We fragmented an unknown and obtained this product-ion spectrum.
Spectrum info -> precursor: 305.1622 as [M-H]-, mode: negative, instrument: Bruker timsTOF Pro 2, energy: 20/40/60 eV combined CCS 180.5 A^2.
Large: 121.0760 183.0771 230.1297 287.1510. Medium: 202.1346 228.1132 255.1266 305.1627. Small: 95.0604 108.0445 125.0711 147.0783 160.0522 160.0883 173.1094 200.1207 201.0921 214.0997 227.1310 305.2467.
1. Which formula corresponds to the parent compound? C15H22N4O3
2. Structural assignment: C(=O)(c1cc(C)nnc1CC)N1CCCC1(COC)C(N)=O
